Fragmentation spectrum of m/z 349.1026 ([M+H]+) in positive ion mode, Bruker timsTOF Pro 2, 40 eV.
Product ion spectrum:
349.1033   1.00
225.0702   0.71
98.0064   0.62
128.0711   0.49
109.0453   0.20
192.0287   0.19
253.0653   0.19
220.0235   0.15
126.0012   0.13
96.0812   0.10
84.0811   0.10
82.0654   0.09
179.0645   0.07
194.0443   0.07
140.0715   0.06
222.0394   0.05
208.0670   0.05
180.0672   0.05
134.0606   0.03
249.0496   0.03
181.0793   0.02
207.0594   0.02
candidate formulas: C10H17FN8OS2 (+0.7 ppm), C17H17FN2O3S (+2.7 ppm), C14H16ClF3N4O (-3.3 ppm), C17H14F2N2O4 (+9.1 ppm); 108 CHNOPSFCl formulas within 10 ppm
formula: C17H17FN2O3S
diagnostic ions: 109.0453 = fluorobenzyl
smiles: CC1(C(=O)O)CCN(C(=O)c2cnc(Cc3ccc(F)cc3)s2)C1
name: 1-{2-[(4-fluorophenyl)methyl]-1,3-thiazole-5-carbonyl}-3-methylpyrrolidine-3-carboxylic acid
